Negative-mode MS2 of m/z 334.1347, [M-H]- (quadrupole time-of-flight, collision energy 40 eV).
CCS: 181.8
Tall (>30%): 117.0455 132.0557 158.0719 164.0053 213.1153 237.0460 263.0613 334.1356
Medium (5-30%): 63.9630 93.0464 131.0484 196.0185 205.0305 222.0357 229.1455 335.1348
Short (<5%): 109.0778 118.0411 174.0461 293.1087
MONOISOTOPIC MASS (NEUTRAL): 335.1416. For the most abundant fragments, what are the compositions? 263.0613 C11H11N4O2S-, 237.0460 C9H9N4O2S-, 222.0357 C9H8N3O2S-. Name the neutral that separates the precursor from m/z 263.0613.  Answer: C4H9N. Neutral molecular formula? C15H21N5O2S. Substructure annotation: secondary amine, sulfonamide, pyridine, pyrrolidine, pyrazole. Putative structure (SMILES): Cc1c(S(=O)(=O)NC2CCNC2(C)C)cnn1-c1ccccn1.
